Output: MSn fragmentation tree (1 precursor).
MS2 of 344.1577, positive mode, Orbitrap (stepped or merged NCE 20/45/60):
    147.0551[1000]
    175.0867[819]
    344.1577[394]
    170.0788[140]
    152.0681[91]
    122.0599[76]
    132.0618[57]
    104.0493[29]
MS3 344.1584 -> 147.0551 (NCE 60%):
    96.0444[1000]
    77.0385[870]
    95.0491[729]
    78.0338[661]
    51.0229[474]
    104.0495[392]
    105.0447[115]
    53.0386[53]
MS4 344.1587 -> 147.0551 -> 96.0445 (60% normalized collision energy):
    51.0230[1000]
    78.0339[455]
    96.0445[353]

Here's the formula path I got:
C16H21F3N3O2+ -(C8H14F3NO)-> C8H7N2O+ -(C3HN)-> C5H6NO+
- Adduct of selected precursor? [M+H]+
- Formula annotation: C16H20F3N3O2
- Deduced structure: O=C(Nc1ccc(C2CCC2)cn1)N1CCC(O)(C(F)(F)F)CC1
- Identify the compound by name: N-(5-cyclobutylpyridin-2-yl)-4-hydroxy-4-(trifluoromethyl)piperidine-1-carboxamide
